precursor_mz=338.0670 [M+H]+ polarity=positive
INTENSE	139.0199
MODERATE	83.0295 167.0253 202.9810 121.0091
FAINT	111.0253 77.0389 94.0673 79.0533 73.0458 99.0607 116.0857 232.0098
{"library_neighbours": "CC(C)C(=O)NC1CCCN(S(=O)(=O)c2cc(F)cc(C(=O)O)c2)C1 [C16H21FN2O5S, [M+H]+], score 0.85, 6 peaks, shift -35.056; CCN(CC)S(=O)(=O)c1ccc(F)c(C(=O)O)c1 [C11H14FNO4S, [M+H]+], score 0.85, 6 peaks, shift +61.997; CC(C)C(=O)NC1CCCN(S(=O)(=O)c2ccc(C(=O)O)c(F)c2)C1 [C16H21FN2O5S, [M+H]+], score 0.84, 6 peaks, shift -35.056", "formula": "C13H14F3NO4S", "fragments": "202.9810 C7H4FO4S+, 83.0295 C5H4F+", "diagnostic_ions": "77.0389 = phenyl", "groups": "carboxylic acid, sulfonamide, benzene ring, aryl fluoride", "smiles": "CC1(CC(F)F)CN(S(=O)(=O)c2ccc(C(=O)O)c(F)c2)C1", "name": "4-{[3-(2,2-difluoroethyl)-3-methylazetidin-1-yl]sulfonyl}-2-fluorobenzoic acid", "instrument": "Bruker timsTOF Pro 2", "collision_energy": "40 eV", "ccs": "168.0"}
